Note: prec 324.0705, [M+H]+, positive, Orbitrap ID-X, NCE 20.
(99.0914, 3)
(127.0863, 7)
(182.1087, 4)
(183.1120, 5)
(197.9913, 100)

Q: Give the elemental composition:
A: C14H18BrN3O
Q: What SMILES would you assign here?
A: CC(C)Cc1noc(CNc2ccc(C)c(Br)c2)n1
